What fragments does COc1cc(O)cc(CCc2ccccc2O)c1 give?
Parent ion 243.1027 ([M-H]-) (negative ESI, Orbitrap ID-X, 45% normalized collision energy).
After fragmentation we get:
BIG PEAKS [>30%]: 122.0365 [C7H6O2-]; 137.0599 [C8H9O2-] | MID-SIZE PEAKS [5-30%]: 106.0417 [C7H6O-] | SMALL PEAKS [<5%]: 93.0339 [C6H5O-]; 108.0210 [C6H4O2-]; 137.0235; 243.1017 [C15H15O3-]
